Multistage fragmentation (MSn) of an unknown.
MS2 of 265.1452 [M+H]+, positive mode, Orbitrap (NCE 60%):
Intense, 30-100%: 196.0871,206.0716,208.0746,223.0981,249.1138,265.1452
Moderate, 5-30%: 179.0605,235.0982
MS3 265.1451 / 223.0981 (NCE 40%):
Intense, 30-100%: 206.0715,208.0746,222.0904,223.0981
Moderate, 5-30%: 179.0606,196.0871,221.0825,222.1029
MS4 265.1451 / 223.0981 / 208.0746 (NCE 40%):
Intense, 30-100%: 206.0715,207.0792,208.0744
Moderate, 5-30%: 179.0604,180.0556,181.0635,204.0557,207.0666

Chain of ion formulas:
C16H17N4+, minus C3H6 gives C13H11N4+, minus CH3 gives C12H8N4+
Which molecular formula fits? C16H16N4
What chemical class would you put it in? Organoheterocyclic compounds > Pyridines and derivatives > Bipyridines and oligopyridines
Please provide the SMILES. c1(-c2cccnc2)c(C#N)c(N)nc2c1CC(C)CC2
